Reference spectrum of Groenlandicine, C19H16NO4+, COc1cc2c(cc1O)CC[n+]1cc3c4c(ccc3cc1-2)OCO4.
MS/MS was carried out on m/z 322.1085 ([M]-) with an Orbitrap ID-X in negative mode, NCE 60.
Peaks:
**Mid-size peaks** 250.0873 220.0759
**Big peaks** 288.0663 278.0815 277.0734 276.0650 260.0710 248.0705
